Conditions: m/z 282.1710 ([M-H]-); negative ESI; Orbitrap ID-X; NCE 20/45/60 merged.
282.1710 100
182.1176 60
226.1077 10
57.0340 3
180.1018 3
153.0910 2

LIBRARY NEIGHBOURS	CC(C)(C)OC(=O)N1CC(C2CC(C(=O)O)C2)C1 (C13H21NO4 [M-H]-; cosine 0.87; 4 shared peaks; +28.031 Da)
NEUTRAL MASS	283.1784
CANDIDATE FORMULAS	C15H25NO4 (-0.3 ppm), C13H27F2NOS (+0.5 ppm), C9H26N5O3P (+3.4 ppm), C12H26FNO5 (-4.3 ppm), C16H26FNS (+4.5 ppm); 7 CHNOPSFCl formulas within 5 ppm
FORMULA	C15H25NO4
FRAGMENTS	226.1077 C11H16NO4-; 182.1176 C10H16NO2-; 57.0340 C3H5O-
NEUTRAL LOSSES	C4H8 (butene) to 226.1077, C5H8O2 (a Boc group, as isobutene + CO2) to 182.1176
SMILES	CC(C)(C)OC(=O)N1CC2(CCC(CC(=O)O)CC2)C1
